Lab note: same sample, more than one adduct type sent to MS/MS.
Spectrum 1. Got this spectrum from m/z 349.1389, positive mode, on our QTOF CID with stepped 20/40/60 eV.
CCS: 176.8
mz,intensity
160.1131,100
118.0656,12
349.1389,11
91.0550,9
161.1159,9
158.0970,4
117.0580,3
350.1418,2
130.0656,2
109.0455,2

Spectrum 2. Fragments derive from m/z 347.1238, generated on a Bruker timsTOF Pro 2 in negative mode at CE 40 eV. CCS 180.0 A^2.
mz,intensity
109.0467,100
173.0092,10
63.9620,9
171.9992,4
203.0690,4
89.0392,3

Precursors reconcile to 348.1316 from 349.1389 as [M+H]+; 348.1311 from 347.1238 as [M-H]-.
Q: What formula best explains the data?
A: C18H21FN2O2S
Q: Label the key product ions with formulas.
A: from the [M-H]- precursor, 173.0092 C7H6FO2S-, 109.0467 C7H6F-, 63.9620 O2S-
Q: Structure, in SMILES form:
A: c1cc(F)cc(CS(=O)(=O)NCc2ccccc2N2CCCC2)c1
Q: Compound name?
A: 1-(3-fluorophenyl)-N-{[2-(pyrrolidin-1-yl)phenyl]methyl}methanesulfonamide
